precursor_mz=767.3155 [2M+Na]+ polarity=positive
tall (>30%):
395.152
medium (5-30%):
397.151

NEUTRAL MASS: 372.1620
FORMULA: C19H24N4O2S
INSTRUMENT: Bruker timsTOF Pro 2
COLLISION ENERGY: 20/40/60 eV combined
CCS: 273.4
